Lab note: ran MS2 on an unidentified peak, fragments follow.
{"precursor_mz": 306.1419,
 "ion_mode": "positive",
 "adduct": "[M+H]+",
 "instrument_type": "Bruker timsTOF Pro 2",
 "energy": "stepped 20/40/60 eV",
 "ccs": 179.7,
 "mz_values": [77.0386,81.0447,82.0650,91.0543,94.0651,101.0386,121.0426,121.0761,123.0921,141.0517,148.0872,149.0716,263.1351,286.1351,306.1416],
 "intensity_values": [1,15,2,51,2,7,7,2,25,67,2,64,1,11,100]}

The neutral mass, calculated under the [M+H]+ assumption, is 306.1419 - 1.0073 = 305.1346 Da.
Of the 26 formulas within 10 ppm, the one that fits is C16H17F2N3O (+2.1 ppm, RDBE 9).
Key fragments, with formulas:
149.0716 C8H9N2O+, loss of C8H9F2N
141.0517 C8H7F2+, loss of C8H11N3O
123.0921 C7H11N2+, loss of C9H7F2NO
91.0543 C7H7+, loss of C9H11F2N3O; benzyl/tropylium
81.0447 C4H5N2+, loss of C12H13F2NO
Everything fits N-{[4-(difluoromethyl)phenyl]methyl}-4H,5H,6H,7H-pyrazolo[1,5-a]pyridine-3-carboxamide, C16H17F2N3O, SMILES O=C(NCc1ccc(C(F)F)cc1)c1cnn2c1CCCC2.
